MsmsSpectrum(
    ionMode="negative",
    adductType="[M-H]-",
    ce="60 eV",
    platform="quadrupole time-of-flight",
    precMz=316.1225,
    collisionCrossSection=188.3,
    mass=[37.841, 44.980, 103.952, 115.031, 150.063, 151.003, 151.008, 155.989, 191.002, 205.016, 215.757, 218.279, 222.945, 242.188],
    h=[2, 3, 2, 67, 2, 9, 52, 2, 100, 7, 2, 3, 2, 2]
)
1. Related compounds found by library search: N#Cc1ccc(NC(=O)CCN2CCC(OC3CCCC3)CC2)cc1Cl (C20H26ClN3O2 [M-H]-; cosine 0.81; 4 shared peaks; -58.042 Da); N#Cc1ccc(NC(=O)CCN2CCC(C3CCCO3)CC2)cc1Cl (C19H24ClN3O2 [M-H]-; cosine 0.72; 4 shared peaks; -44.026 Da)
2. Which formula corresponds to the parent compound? C17H20ClN3O
3. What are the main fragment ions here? 205.016 C10H6ClN2O-; 191.002 C9H4ClN2O-; 115.031 C7H3N2-
4. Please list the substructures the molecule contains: amide, tertiary amine, nitrile, benzene ring, pyrrolidine, aryl chloride
5. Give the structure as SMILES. N#Cc1ccc(NC(=O)CCN2CC3CCCC3C2)cc1Cl
